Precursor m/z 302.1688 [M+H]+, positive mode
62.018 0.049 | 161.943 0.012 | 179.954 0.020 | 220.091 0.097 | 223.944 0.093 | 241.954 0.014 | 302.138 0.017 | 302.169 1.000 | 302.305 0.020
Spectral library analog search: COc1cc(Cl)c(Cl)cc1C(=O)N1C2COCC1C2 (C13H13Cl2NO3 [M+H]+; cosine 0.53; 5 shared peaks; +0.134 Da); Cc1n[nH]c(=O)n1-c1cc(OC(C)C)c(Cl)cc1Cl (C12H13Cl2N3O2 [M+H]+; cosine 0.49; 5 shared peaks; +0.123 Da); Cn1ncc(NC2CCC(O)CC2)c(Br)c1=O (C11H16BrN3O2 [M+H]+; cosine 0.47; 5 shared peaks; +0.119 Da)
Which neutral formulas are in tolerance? C11H22F3N3O3 (+0.7 ppm), C17H23N3S (+0.8 ppm), C12H26F2NO3P (-1.0 ppm), C7H21F2N9S (+2.2 ppm); 11 CHNOPSFCl formulas within 5 ppm
Empirical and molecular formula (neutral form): C17H23N3S
Exercise: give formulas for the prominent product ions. 220.091 C11H14N3S+
Assigned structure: c1(N(C)C2CCCCC2)ncnc2sc3c(c12)CCCC3
Give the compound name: GNF-Pf-4654
Instrument: Orbitrap ID-X
Which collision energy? NCE 20%
